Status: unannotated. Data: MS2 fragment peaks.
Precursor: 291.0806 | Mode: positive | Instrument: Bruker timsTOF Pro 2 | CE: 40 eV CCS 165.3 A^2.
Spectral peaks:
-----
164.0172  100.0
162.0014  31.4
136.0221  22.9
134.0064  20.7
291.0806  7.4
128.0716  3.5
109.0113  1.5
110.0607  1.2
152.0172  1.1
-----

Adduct [M+H]+ -> M = 291.0806 - 1.0073 = 290.0733 Da
Considering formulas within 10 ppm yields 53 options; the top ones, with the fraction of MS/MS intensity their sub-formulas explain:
C8H13F3N2O6 +2.6 ppm, 83%
C14H14N2O3S +2.8 ppm, 98%
C8H15N6O2PS +6.4 ppm, 98%
Equal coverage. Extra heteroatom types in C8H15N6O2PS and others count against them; C14H14N2O3S stands (+2.8 ppm, RDBE 9).
Top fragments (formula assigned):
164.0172 C8H6NOS+, loss of C6H9NO2
162.0014 C8H4NOS+, loss of C6H11NO2
136.0221 C7H6NS+, loss of C7H9NO3
134.0064 C7H4NS+, loss of C7H11NO3
128.0716 C6H10NO2+, loss of C8H5NOS
These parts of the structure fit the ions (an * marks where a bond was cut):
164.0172 *C(=O)c1cnc2ccsc2c1
162.0014 *C(=O)c1cnc2ccsc2c1
136.0221 *c1cnc2ccsc2c1
134.0064 *c1cnc2ccsc2c1
Final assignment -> (3S)-1-{thieno[3,2-b]pyridine-6-carbonyl}piperidine-3-carboxylic acid, C14H14N2O3S, O=C(O)C1CCCN(C(=O)c2cnc3ccsc3c2)C1
